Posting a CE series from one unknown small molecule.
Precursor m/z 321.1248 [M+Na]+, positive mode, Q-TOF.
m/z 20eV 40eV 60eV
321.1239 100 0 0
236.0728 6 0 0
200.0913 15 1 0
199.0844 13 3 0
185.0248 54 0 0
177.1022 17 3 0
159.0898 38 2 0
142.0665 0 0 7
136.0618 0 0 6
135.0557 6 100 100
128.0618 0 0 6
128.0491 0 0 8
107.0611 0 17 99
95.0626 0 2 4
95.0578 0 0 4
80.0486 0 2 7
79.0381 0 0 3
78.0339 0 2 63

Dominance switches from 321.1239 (C14H22N2NaO3S+) to 135.0557 (C7H7N2O+) across the collision energy range.
- Candidate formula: C14H22N2O3S
- Enter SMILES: CC(C)CS(=O)(=O)CC(=O)n1ccccc1=NC(C)C
